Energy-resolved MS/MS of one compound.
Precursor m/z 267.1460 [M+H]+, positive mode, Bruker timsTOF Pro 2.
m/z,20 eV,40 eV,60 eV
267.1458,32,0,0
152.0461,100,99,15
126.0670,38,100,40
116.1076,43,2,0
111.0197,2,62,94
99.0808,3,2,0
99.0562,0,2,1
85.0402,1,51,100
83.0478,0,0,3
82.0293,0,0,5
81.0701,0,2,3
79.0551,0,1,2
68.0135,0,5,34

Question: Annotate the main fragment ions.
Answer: 152.0461 C6H6N3O2+; 126.0670 C5H8N3O+; 116.1076 C6H14NO+
Question: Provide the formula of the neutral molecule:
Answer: C12H18N4O3
Question: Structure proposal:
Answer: COc1cc(NC(=O)NCC2(C)CCOC2)ncn1
